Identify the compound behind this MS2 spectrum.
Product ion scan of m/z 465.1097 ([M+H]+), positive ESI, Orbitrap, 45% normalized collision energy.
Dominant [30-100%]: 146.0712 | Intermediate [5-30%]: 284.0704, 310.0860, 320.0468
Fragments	320.0468 C14H12Cl2N5+; 310.0860 C16H13ClN5+; 284.0704 C14H11ClN5+; 146.0712 C8H8N3+
Formula	C22H18Cl2N8
Rdbe	17
Groups	nitrile; benzene ring; pyridine; imidazole; pyrimidine; aryl chloride
Smiles	Cc1cnc(-c2cnc(NCCNc3ccc(C#N)cn3)nc2-c2ccc(Cl)cc2Cl)[nH]1
